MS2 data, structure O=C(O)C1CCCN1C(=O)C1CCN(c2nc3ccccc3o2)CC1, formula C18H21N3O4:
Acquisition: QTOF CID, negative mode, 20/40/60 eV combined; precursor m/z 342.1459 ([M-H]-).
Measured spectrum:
HIGH, >30%: 342.1454 [C18H20N3O4-]	114.0559 [C5H8NO2-]	133.0407 [C7H5N2O-]	298.1559 [C17H20N3O2-]. MID, 5-30%: 132.0331 [C7H4N2O-]	227.0829 [C13H11N2O2-]	201.1032 [C12H13N2O-]. LOW, <5%: 199.0890 [C12H11N2O-]	159.0565 [C9H7N2O-]	118.0298 [C7H4NO-].
Collision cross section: 194.1
